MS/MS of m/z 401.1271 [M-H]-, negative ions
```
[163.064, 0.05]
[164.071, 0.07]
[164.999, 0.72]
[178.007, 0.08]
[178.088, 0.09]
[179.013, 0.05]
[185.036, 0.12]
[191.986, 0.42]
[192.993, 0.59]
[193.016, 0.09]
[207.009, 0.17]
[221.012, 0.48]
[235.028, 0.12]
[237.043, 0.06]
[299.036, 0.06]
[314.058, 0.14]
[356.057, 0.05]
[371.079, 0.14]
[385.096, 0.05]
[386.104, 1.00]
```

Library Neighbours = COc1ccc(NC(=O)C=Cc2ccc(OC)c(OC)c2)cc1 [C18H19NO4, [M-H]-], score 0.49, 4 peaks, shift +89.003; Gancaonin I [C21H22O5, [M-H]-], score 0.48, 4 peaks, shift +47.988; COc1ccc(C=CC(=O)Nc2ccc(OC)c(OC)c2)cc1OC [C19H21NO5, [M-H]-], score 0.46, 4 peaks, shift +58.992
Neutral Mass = 402.1346
Formula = C21H23ClN2O4
Fragments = 386.104 C20H19ClN2O4-; 371.079 C19H16ClN2O4-; 235.028 C11H8ClN2O2-; 221.012 C10H6ClN2O2-; 192.993 C9H4ClNO2-; 191.986 C9H3ClNO2-; 185.036 C10H5N2O2-; 164.999 C8H4ClNO-
Smiles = COc1cc(C)c(CN(C)C(=O)c2c[nH]c3cc(Cl)c(OC)cc23)cc1OC
Instrument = Bruker timsTOF Pro 2
Collision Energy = 40 eV
Ccs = 199.7
